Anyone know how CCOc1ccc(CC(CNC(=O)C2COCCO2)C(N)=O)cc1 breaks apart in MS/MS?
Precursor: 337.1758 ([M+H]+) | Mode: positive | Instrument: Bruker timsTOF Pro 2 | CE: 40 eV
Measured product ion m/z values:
87.044 72 C4H7O2+
105.070 151 C8H9+
107.049 759 C7H7O+
133.065 643 C9H9O+
135.081 772 C9H11O+
161.060 243 C10H9O2+
161.096 65 C11H13O+
189.092 999 C12H13O2+
